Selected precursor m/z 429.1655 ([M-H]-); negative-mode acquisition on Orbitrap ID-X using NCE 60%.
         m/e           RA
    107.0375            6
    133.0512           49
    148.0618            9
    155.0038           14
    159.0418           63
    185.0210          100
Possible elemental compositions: C21H21F3N6O (-0.3 ppm), C20H32Cl2N4S (+0.7 ppm), C24H31O3PS (-0.9 ppm), C12H24F2N8O7 (-1.9 ppm), C14H28ClFN6O6 (-3.5 ppm); 87 CHNOPSFCl formulas within 5 ppm. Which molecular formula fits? C21H21F3N6O. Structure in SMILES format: Cc1nnc2ccc(N3CC4CN(C(=O)Cc5cccc(C(F)(F)F)c5)CC4C3)nn12.
